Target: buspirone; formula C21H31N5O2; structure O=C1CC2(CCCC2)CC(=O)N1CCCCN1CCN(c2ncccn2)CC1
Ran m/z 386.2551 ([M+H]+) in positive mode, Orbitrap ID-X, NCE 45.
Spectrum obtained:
(122.071, 100) = C6H8N3+; (148.087, 9) = C8H10N3+; (150.103, 12) = C8H12N3+; (152.107, 8) = C9H14NO+; (168.102, 5) = C9H14NO2+;
(180.102, 5) = C10H14NO2+; (222.150, 9) = C13H20NO2+; (265.192, 7) = C15H25N2O2+; (386.256, 5) = C21H32N5O2+
